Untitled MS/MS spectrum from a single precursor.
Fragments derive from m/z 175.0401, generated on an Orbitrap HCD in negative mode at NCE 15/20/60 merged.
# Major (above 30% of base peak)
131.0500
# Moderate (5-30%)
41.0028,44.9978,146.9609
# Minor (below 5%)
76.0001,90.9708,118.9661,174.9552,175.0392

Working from [M-H]-: M = 175.0401 + 1.0073 = 176.0474 Da.
Even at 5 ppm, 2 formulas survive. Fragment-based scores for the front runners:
C10H8O3 +0.2 ppm, 84%
C8H10F2S +1.4 ppm, 0%
The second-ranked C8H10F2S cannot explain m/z 131.0500, whereas C10H8O3 assigns it as C9H7O-.
Best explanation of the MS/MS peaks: C10H8O3 (+0.2 ppm, RDBE 7).
MS2 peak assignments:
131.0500 C9H7O-, loss of carbon dioxide (CO2)
44.9978 CHO2-, loss of C9H6O
Solution: 7-methyl-1-benzofuran-2-carboxylic acid (C10H8O3), SMILES Cc1cccc2cc(C(=O)O)oc12.
